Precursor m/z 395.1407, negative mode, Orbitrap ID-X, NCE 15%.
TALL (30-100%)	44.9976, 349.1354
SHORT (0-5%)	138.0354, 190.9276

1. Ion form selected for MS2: [M+HCOO]-
2. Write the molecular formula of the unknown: C21H19FN2O2
3. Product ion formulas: 349.1354 C21H18FN2O2-
4. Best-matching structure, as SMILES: O=C(NCC(c1ccco1)N1CCc2ccccc21)c1cccc(F)c1
